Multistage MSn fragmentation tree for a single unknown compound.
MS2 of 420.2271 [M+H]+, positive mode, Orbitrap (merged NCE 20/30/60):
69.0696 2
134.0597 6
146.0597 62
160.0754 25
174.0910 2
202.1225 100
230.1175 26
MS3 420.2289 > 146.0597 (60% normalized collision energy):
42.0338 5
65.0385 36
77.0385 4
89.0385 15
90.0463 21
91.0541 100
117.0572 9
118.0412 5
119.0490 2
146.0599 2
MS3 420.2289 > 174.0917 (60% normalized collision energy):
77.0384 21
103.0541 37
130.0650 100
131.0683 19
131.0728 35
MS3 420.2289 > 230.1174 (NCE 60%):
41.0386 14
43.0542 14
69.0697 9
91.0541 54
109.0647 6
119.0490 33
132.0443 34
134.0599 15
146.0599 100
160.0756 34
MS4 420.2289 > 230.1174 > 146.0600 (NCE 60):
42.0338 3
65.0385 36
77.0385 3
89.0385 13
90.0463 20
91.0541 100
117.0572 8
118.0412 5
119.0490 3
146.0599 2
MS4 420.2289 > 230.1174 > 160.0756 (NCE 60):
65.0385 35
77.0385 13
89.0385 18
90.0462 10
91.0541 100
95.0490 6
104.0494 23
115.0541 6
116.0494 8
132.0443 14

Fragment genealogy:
C25H30N3O3+ -(C16H22N2O2)-> C9H8NO+
C25H30N3O3+ -(C14H18N2O2)-> C11H12NO+
C25H30N3O3+ -(C11H14N2O)-> C14H16NO2+ -(C5H8O)-> C9H8NO+
C25H30N3O3+ -(C11H14N2O)-> C14H16NO2+ -(C4H6O)-> C10H10NO+
Formula	C25H29N3O3
Class	Organic acids and derivatives > Carboxylic acids and derivatives
Smiles	COc1ccc2[nH]cc(CCNC(=O)C(CC(C)C)N3Cc4ccccc4C3=O)c2c1
Name	EiM08-27871
